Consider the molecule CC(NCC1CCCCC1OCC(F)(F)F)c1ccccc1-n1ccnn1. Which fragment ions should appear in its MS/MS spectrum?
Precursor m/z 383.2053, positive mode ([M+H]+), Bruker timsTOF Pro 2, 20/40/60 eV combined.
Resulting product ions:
77.039 49
91.055 89 C7H7+
95.086 43 C7H11+
103.055 41 C8H7+
115.055 202 C9H7+
117.067 310
127.054 165 C10H7+
128.053 108
131.073 25
142.065 44
143.073 412
144.081 999 C10H10N+
146.096 148 C10H12N+
161.108 35
172.087 187 C10H10N3+
173.100 42
212.126 27 C9H17F3NO+
255.186 26
355.200 137
383.206 800 C19H26F3N4O+
